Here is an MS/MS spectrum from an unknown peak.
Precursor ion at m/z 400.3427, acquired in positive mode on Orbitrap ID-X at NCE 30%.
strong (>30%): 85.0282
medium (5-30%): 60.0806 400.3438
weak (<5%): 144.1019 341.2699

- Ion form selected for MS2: [M]+
- Molecular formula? C23H46NO4+
- Give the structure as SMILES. CCCCCCCCCCCCCCCC(=O)OC(CC(=O)O)C[N+](C)(C)C
- Any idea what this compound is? L-Palmitoylcarnitine
- Occurs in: Homo sapiens
